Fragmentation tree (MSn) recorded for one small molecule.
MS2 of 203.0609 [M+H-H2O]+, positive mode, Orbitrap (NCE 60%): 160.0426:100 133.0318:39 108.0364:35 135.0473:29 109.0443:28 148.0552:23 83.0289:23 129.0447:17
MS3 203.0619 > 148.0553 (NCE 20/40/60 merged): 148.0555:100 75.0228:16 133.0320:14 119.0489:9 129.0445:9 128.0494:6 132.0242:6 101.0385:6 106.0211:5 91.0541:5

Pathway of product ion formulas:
C11H8FN2O+ -(C2HNO)-> C9H7FN+
{"formula": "C11H9FN2O2", "smiles": "Cc1cc(F)ccc1-n1ccc(C(=O)O)n1"}
